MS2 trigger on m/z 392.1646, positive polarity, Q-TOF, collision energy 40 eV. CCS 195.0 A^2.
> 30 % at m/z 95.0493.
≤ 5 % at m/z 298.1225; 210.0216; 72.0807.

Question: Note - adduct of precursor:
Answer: [M+H]+
Question: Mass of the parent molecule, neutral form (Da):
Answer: 391.1566
Question: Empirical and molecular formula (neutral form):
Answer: C19H25N3O4S
Question: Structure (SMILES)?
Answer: Cc1ccc(CN(CCN(C)C)S(=O)(=O)c2ccc3c(c2)CCC(=O)N3)o1
